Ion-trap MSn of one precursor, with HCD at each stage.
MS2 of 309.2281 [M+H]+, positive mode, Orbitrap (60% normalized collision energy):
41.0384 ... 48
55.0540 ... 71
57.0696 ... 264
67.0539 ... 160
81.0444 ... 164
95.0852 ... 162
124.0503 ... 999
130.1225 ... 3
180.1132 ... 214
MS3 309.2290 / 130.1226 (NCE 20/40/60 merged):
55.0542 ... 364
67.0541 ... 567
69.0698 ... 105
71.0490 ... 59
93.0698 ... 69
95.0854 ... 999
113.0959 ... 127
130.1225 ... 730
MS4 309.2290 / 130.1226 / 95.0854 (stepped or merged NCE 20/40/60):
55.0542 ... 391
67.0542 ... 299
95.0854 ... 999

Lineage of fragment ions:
C16H29N4O2+, minus C9H13N3O gives C7H16NO+, minus H5NO gives C7H11+
{"formula": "C16H28N4O2", "smiles": "CCCCn1ncc(NC(=O)NCC2CCOC(C)C2)c1C"}
